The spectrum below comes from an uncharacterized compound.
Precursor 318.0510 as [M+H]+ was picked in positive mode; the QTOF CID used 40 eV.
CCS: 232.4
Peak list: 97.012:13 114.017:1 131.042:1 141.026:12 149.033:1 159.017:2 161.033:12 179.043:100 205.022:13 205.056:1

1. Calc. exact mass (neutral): 317.0446
2. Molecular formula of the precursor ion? C12H11F3N3O2S+
3. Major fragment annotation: 205.022 C7H4F3N2O2+, 179.043 C6H6F3N2O+, 161.033 C6H4F3N2+, 141.026 C6H3F2N2+
4. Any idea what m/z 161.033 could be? C6H4F3N2+
5. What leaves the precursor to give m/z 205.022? C5H7NS
6. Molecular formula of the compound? C12H10F3N3O2S
7. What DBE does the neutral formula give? 8
8. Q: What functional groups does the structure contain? urea; pyridine; thiophene; trifluoromethyl
9. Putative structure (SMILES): c1(=O)[nH]cc(C(F)(F)F)cc1NC(=O)NCc1ccsc1
